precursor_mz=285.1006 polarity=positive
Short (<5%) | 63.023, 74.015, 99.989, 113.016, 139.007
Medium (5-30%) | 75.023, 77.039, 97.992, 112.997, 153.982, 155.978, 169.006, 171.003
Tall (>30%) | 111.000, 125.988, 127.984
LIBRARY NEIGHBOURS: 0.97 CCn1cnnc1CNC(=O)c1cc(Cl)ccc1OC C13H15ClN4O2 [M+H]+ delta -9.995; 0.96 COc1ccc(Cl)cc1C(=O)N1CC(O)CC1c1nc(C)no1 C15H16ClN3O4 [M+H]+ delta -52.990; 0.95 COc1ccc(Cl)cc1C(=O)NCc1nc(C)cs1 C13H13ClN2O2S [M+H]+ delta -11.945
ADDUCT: [M+H]+
FORMULA: C13H17ClN2O3
SMILES: COc1ccc(Cl)cc1C(=O)NCC1CNCCO1
INSTRUMENT: Bruker timsTOF Pro 2
COLLISION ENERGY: 60 eV
CCS: 168.1
